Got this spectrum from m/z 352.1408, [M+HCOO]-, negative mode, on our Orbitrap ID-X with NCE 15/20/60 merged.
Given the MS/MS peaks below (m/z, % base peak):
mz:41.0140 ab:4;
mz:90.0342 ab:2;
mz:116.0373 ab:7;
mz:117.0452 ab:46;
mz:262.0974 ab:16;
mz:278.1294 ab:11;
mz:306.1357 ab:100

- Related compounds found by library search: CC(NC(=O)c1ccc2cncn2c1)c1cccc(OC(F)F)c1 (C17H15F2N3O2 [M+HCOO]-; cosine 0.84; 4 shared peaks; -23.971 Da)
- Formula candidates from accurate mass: C13H22FNO6 (-1.7 ppm), C12H17F4N5 (+1.9 ppm), C17H17N5O (-2.3 ppm), C11H22ClF4N3 (-4.0 ppm), C11H22ClN5O3 (+4.8 ppm); 12 CHNOPSFCl formulas within 5 ppm
- Write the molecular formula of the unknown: C17H17N5O
- Assign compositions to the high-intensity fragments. 306.1357 C17H16N5O-
- Identify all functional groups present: amide; benzene ring
- SMILES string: c1cc(C(=O)Nc2ccc(C(C)C)cc2)cc(-n2cnnn2)c1
